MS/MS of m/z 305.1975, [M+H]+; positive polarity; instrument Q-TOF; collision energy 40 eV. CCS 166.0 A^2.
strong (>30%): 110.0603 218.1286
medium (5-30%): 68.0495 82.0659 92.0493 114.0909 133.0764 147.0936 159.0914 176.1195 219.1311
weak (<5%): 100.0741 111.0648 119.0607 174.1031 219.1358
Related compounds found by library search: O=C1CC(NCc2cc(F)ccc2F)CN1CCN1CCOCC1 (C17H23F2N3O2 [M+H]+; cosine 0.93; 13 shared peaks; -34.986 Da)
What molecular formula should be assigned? C16H24N4O2
Assign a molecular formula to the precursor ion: C16H25N4O2+
Can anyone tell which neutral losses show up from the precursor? C4H9NO (morpholine) to 218.1286
Key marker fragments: 100.0741 = methylene-morpholinium
Give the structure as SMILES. O=C1CC(NCc2cccnc2)CN1CCN1CCOCC1
